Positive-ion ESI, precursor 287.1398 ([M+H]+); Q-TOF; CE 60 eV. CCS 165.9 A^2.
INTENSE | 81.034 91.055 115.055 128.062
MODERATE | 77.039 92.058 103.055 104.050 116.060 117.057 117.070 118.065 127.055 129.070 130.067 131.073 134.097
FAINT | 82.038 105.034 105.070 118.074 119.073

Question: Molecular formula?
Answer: C16H18N2O3
Question: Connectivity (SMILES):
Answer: O=C(NCc1ccco1)NC1CCOC1c1ccccc1
